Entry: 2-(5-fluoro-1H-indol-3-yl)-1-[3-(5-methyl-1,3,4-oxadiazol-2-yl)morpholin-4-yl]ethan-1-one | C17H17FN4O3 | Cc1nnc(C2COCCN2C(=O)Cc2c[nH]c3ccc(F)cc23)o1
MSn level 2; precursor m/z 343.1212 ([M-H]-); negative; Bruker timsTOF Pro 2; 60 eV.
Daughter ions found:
high (> 30 %) | 126.035 [C9H4N-],146.042 [C9H5FN-]
mid (5–30 %) | 81.046 [C4H5N2-],134.041 [C8H5FN-],148.056 [C9H7FN-]
